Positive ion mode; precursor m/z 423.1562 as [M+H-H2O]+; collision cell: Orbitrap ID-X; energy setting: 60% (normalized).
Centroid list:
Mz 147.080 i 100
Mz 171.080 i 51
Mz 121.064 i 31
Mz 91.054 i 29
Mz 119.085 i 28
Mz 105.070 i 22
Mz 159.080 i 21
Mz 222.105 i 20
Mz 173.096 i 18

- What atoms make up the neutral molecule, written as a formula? C21H29O8P
- Which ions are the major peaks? 171.080 C12H11O+; 147.080 C10H11O+; 121.064 C8H9O+
- What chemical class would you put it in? Lipids and lipid-like molecules > Steroids and steroid derivatives > Pregnane steroids
- What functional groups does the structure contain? ketone; alcohol; phosphate; steroid-type tetracycle
- Which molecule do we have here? Prednisolone phosphate
- Predicted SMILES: CC12C=CC(=O)C=C1CCC1C2C(O)CC2(C)C1CCC2(O)C(=O)COP(=O)(O)O
